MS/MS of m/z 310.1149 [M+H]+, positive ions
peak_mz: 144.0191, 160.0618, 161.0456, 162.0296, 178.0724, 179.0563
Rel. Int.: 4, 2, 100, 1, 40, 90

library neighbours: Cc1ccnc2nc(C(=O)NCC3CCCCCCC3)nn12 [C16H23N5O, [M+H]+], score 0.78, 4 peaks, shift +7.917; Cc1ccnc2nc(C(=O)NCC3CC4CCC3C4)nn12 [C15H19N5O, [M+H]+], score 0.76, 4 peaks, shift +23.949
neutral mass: 309.1073
formula: C12H15N5O5
fragments: 178.0724 C7H8N5O+, 161.0456 C7H5N4O+, 144.0191 C7H2N3O+
neutral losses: C5H8O4 (an anhydropentose) to 178.0724
class: Nucleosides, nucleotides, and analogues / Pyrrolopyrimidine nucleosides and nucleotides
groups: amide, alcohol, pyrimidine
smiles: NC(=O)c1cn(C2OC(CO)C(O)C2O)c2ncnc(N)c12
name: sangivamycin
instrument: Orbitrap ID-X
collision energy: NCE 60
